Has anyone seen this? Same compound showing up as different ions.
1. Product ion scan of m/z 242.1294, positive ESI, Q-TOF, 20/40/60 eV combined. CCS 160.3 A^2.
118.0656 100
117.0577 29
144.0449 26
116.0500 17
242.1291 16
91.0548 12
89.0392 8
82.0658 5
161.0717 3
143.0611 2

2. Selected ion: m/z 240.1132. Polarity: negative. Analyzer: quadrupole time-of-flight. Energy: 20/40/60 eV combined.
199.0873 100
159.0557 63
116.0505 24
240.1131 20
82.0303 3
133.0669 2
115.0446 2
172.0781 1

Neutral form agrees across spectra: 241.1221 from 242.1294 as [M+H]+, 241.1205 from 240.1132 as [M-H]-.
1. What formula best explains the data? C14H15N3O
2. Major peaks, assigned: from the [M+H]+ precursor, 144.0449 C9H6NO+; 118.0656 C8H8N+; 117.0577 C8H7N+; 116.0500 C8H6N+; 82.0658 C5H8N+
3. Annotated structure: O=C(NC(CC)CC#N)c1cc2ccccn2c1
4. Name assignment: N-(1-cyanobutan-2-yl)indolizine-2-carboxamide
